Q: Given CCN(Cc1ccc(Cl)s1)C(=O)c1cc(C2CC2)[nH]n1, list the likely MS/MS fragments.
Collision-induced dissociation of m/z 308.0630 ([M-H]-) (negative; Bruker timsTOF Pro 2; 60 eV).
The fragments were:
strong (>30%): 96.0036 107.9919
medium (5-30%): 110.0066 123.0153 138.0375 138.0419 202.0066
weak (<5%): 65.0180 107.0613 134.0099 157.0767 202.0121
